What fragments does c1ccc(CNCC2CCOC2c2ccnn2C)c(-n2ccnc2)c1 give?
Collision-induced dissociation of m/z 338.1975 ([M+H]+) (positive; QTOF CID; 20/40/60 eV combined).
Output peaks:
peak 130.0658 / 0.241 C9H8N+
peak 153.1030 / 0.184 C8H13N2O+
peak 155.0612 / 0.234 C10H7N2+
peak 156.0683 / 0.138 C10H8N2+
peak 157.0768 / 0.750 C10H9N2+
peak 169.0765 / 0.093 C11H9N2+
peak 186.1033 / 1.000 C11H12N3+
peak 338.1984 / 0.308 C19H24N5O+
